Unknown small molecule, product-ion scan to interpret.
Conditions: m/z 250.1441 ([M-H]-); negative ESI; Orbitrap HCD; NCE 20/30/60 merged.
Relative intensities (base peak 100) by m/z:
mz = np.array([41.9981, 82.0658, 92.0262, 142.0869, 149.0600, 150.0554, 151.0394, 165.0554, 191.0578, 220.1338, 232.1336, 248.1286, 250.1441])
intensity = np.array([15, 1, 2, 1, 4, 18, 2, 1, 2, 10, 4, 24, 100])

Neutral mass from [M-H]-: 250.1441 + 1.0073 = 251.1514 Da.
Within 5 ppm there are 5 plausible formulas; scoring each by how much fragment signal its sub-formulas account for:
C9H22ClN5O +0.4 ppm, 22%
C12H23F2NS -2.2 ppm, 36%
C14H21NO3 -3.1 ppm, 100%
C7H18FN7O2 +3.1 ppm, 49%
Evidence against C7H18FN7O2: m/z 165.0554 is matched only by C9H9O3- from C14H21NO3.
Assigned: C14H21NO3; ppm error -3.1; rings + double bonds 5.
Sub-formulas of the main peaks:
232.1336 C14H18NO2-, loss of water (H2O)
220.1338 C13H18NO2-, loss of formaldehyde (CH2O)
150.0554 C8H8NO2-, loss of C6H12O
149.0600 C9H9O2-, loss of C5H11NO
41.9981 CNO-, loss of C13H20O2; cyanate
Possible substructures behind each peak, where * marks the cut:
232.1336 *CC(CC(C)C)NC(=O)c1cccc(OC)c1
150.0554 *NC(=O)c1cccc(OC)c1
So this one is N-(1-hydroxy-4-methylpentan-2-yl)-3-methoxybenzamide, C14H21NO3, with SMILES COc1cccc(C(=O)NC(CO)CC(C)C)c1.
